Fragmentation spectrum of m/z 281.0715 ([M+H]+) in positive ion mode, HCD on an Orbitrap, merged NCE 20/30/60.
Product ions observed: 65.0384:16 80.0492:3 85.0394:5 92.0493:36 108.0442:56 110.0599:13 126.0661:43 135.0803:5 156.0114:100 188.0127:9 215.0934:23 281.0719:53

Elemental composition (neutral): C11H12N4O3S
Output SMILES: COc1cc(NS(=O)(=O)c2ccc(N)cc2)ncn1
Identify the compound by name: sulfamonomethoxine
